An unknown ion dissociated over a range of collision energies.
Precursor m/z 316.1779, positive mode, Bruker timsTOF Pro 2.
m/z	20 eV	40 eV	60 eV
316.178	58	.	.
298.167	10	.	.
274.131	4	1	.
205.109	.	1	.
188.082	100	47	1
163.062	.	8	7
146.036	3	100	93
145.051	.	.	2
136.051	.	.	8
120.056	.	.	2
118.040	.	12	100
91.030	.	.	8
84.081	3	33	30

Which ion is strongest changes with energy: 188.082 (C10H10N3O+) at the low end, 118.040 (C6H4N3+) at the high end.
- Give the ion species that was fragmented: [M+H]+
- What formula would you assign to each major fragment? 188.082 C10H10N3O+; 146.036 C7H4N3O+; 118.040 C6H4N3+; 84.081 C5H10N+
- Formula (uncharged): C16H21N5O2
- Translate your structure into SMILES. CC(C)n1ncc2cc(C(=O)NC3CCCCNC3=O)cnc21
